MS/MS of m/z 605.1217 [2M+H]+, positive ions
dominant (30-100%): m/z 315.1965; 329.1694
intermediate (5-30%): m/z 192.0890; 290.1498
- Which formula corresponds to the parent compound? C11H14N2O6S
- Instrument: Bruker timsTOF Pro 2
- Which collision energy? 20/40 eV combined
- Collision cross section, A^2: 236.9
